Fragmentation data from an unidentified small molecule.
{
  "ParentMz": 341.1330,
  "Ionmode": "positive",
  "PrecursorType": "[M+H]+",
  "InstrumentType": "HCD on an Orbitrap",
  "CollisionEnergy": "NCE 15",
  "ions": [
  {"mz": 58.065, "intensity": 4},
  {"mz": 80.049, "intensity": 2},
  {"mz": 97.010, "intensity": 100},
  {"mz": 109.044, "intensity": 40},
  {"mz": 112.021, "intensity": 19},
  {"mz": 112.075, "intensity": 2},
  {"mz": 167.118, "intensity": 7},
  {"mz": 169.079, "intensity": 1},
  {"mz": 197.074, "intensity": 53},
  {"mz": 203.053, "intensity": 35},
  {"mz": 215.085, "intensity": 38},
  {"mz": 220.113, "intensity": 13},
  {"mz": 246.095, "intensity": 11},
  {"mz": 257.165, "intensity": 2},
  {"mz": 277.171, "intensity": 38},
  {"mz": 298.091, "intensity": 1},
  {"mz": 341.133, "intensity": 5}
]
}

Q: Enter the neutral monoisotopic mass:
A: 340.1257
Q: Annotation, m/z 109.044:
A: C7H6F+
Q: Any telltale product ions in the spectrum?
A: 109.044 = fluorobenzyl
Q: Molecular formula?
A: C16H21FN2O3S
Q: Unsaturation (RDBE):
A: 7
Q: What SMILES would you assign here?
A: c1(CS(=O)(=O)N2CCC(C(=O)NC3CC3)CC2)ccc(F)cc1
